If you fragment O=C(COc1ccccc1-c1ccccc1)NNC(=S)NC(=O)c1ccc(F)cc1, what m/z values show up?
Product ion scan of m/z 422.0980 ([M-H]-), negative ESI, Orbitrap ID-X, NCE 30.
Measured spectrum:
252.0231 4
251.0802 3
219.0432 6
209.0588 7
205.0121 12
204.0096 10
169.0646 100
163.0300 10
153.0455 5
138.0350 12
57.9750 26
41.9979 4 (CNO-)
